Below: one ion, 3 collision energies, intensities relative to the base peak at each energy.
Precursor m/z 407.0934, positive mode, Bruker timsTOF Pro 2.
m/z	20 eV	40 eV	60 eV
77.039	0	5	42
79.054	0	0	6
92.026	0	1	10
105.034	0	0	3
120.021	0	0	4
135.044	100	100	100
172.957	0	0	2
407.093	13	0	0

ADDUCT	[M+H]+
FRAGMENTS	135.044 C8H7O2+; 77.039 C6H5+
FORMULA	C20H20Cl2N2O3
SMILES	COc1ccccc1C(=O)N1CCCN(C(=O)c2ccc(Cl)cc2Cl)CC1
